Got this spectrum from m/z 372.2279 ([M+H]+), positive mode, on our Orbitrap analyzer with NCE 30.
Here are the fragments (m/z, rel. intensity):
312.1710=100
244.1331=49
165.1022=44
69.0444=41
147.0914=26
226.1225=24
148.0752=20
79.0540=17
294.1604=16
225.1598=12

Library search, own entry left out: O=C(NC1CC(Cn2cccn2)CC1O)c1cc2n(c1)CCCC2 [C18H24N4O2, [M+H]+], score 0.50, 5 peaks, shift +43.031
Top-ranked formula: C21H29N3O3
Which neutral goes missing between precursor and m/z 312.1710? C3H8O
Best-matching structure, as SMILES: CC(C)OCc1ccccc1CC(=O)NC1CC(Cn2cccn2)CC1O
